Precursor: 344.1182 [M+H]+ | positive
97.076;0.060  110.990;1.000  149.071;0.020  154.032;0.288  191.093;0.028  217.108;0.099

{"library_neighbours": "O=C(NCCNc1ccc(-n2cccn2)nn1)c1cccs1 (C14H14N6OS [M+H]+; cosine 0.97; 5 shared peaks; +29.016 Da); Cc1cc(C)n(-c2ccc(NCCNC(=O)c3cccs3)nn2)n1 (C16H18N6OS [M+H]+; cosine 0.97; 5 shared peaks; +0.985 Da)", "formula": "C16H17N5O2S", "fragments": "217.108 C11H13N4O+; 154.032 C7H8NOS+; 110.990 C5H3OS+", "smiles": "c1cc(=O)n(CCNC(=O)c2cccs2)nc1-n1nc(C)cc1C", "instrument": "Orbitrap ID-X", "collision_energy": "60% (normalized)"}
